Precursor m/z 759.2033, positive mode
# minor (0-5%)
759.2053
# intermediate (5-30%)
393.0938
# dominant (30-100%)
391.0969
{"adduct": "[2M+Na]+", "neutral_mass": "368.1074", "formula": "C16H21ClN4O2S", "instrument": "Bruker timsTOF Pro 2", "collision_energy": "stepped 20/40/60 eV", "ccs": "262.1"}
